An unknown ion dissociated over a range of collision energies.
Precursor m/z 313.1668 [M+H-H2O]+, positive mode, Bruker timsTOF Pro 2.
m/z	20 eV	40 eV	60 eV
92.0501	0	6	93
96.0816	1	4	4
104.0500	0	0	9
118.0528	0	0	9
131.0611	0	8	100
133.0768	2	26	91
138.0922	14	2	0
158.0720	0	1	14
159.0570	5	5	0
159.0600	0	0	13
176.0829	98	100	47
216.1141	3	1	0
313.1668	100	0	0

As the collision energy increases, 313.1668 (C17H21N4O2+) gives way to 131.0611 (C8H7N2+) as the dominant ion.
{"formula": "C17H22N4O3", "smiles": "Cc1ncoc1C(=O)N1CC2CCCC2(c2nc(C(C)C)no2)C1"}
